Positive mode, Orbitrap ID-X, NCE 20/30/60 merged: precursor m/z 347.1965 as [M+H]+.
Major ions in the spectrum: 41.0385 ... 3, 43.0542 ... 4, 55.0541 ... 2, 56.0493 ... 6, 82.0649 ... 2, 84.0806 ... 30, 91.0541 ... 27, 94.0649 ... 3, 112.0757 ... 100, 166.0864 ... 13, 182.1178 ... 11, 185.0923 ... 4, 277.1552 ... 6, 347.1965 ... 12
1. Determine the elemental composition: C19H26N2O4
2. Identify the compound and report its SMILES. C1(C(=O)N(CC(=O)O)Cc2ccccc2)CCN(C(=O)C(C)C)CC1
